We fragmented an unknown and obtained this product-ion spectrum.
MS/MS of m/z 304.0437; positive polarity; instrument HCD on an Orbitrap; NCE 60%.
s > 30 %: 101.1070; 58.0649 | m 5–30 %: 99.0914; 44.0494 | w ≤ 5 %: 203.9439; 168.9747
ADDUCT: [M+H]+
FORMULA: C12H15Cl2N3S
SMILES: CN1CCN(C(=S)Nc2ccc(Cl)c(Cl)c2)CC1
